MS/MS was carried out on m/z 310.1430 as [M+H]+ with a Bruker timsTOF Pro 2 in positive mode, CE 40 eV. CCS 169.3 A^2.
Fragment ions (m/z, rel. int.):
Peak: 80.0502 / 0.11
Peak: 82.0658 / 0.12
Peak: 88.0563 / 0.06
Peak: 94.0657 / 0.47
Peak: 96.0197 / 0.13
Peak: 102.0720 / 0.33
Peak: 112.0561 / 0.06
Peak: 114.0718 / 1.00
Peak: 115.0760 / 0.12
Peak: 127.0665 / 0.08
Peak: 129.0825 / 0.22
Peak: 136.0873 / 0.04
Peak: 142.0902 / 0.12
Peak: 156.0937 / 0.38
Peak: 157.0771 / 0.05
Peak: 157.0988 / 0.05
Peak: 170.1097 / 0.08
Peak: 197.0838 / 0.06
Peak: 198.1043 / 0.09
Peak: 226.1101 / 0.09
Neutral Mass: 309.1350
Formula: C12H16FN7O2
Groups: amide, tertiary amine, pyrrolidine
Smiles: Cc1nc(CN2CC(F)CC2CNC(=O)c2c[nH]nn2)no1
